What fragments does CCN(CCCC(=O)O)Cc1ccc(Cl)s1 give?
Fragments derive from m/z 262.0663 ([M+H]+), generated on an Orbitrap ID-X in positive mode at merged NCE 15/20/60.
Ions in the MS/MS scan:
  44.979;4
  78.940;3
  86.999;6
  94.995;3 (C5H3S+)
  114.091;5 (C6H12NO+)
  130.971;100 (C5H4ClS+)
  150.068;5
  262.066;19 (C11H17ClNO2S+)
